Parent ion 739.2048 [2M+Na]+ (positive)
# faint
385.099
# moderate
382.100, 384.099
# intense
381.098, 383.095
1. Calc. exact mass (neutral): 358.1084
2. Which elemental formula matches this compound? C19H19ClN2O3
3. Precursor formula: C38H38Cl2N4NaO6+
4. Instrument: Bruker timsTOF Pro 2
5. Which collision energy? 20 eV
6. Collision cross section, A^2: 278.4
